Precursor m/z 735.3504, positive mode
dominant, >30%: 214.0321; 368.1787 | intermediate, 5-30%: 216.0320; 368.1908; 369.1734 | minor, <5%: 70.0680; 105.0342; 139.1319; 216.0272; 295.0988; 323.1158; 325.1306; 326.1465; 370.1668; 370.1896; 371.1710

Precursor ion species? [2M+H]+
Formula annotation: C21H25N3OS
Determine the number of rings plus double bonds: 11
Which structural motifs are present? amide; tertiary amine; benzene ring; pyridine; pyrrolidine
Inferred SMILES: c1cccc(Sc2ccc(C(=O)N3C4CCC3CN(CC)CC4)cc2)n1
What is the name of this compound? 3-ethyl-9-[4-(pyridin-2-ylsulfanyl)benzoyl]-3,9-diazabicyclo[4.2.1]nonane
MS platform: Bruker timsTOF Pro 2
CE: 60 eV
Collision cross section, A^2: 282.3
